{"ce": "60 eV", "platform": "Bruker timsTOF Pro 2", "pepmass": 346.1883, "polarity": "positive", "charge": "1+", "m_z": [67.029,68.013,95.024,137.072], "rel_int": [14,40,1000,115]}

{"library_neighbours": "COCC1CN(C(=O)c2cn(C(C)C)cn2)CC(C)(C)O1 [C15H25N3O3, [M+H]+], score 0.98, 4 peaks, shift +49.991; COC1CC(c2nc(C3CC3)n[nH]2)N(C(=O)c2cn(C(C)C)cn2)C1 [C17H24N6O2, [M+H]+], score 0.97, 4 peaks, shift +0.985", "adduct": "[M+H]+", "neutral_mass": "345.1801", "formula": "C17H23N5O3", "smiles": "CC1OCCN(C(=O)c2cn(C(C)C)cn2)C1c1nc(C2CC2)no1", "name": "(2R,3S)-3-(3-cyclopropyl-1,2,4-oxadiazol-5-yl)-2-methyl-4-[1-(propan-2-yl)-1H-imidazole-4-carbonyl]morpholine"}
